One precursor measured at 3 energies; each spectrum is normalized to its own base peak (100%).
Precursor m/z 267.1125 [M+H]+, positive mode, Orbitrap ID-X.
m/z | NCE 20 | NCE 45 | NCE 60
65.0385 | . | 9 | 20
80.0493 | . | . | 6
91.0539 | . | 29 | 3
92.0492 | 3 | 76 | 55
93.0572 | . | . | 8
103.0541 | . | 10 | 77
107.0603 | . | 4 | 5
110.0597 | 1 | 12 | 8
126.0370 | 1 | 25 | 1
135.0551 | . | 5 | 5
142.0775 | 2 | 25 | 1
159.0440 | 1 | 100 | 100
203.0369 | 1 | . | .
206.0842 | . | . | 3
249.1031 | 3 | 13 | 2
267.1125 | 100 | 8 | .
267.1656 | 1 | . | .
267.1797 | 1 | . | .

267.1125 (C16H15N2O2+) dominates at low energy and 159.0440 (C10H7O2+) at high energy.
1. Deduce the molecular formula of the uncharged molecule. C16H14N2O2
2. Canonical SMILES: Cc1cccc2cc(C(=O)NCc3cccnc3)oc12
